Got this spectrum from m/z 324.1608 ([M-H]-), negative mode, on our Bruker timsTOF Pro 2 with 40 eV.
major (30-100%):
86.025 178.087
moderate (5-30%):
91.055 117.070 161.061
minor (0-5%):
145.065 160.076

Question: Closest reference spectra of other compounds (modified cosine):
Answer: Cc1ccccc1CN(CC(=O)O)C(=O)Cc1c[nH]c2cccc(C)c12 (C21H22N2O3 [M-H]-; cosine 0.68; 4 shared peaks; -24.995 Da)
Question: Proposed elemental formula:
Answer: C20H23NO3
Question: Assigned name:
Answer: 2-[2-(4-ethylphenyl)acetamido]-2-methyl-3-phenylpropanoic acid
Question: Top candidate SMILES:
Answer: CCc1ccc(CC(=O)NC(C)(Cc2ccccc2)C(=O)O)cc1
